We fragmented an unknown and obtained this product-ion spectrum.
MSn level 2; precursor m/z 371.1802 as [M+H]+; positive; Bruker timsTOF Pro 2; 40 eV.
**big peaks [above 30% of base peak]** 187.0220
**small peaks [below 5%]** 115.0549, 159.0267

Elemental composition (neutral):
C21H26N2O2S
Which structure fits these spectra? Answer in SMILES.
CC1CN(C2CCN(C(=O)c3ccc(-c4ccccc4)s3)CC2)CCO1
